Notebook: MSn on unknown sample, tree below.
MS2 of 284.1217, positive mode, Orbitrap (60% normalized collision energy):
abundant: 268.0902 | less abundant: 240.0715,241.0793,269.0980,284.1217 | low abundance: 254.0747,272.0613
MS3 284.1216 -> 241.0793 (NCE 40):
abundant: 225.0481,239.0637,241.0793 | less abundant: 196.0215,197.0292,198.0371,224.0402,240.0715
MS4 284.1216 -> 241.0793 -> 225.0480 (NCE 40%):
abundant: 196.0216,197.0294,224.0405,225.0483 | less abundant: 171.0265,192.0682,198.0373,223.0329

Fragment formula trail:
C16H18N3S+ -(C2H5N)-> C14H13N2S+ -(CH4)-> C13H9N2S+
Adduct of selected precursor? [M]+
Which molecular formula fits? C16H18N3S+
Which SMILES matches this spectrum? CN(C)c1ccc2nc3ccc(=[N+](C)C)cc-3sc2c1
Assigned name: 3-N,3-N,7-N,7-N-tetramethylphenothiazin-5-ium-3,7-diamine
